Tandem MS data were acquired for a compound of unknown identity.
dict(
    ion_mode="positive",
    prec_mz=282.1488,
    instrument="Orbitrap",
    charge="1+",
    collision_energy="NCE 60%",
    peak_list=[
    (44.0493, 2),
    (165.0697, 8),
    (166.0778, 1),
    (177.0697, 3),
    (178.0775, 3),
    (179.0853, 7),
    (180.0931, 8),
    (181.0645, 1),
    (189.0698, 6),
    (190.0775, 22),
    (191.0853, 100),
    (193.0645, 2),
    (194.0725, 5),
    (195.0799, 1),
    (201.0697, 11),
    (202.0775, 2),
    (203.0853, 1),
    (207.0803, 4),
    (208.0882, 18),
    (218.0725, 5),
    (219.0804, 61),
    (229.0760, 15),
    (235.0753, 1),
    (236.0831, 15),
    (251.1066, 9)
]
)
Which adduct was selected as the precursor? [M+H]+
What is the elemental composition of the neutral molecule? C18H19NO2
Structural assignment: COc1cc2c3c(c1O)-c1ccccc1CC3N(C)CC2
Name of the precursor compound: (-)-Lirinidine
Known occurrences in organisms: Liriodendron tulipifera, Annona purpurea, Nelumbo nucifera, Annona squamosa
